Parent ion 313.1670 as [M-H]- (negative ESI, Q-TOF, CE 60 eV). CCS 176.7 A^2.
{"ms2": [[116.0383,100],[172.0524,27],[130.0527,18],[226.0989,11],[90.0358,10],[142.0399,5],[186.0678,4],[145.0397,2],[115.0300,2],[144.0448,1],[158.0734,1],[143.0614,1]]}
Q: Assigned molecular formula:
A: C17H22N4O2
Q: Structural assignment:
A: CCCNC(=O)C1CCN(C(=O)c2cccc3[nH]ncc23)CC1
